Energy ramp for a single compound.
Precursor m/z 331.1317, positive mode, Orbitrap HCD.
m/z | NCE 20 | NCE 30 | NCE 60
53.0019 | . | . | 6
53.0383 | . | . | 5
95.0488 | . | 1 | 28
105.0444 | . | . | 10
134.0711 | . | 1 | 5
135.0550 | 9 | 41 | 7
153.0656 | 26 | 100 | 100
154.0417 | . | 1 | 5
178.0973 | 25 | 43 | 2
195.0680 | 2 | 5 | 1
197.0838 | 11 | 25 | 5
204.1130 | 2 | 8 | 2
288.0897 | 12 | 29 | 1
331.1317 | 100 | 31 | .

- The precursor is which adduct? [M+H]+
- MolecularFormula: C17H19ClN4O
- State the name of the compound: 1-(4-CHLOROPHENYL)-4-(3-CYCLOPROPYL-1H-PYRAZOLE-5-CARBONYL)PIPERAZINE
- Translate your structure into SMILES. O=C(c1cc(C2CC2)[nH]n1)N1CCN(c2ccc(Cl)cc2)CC1
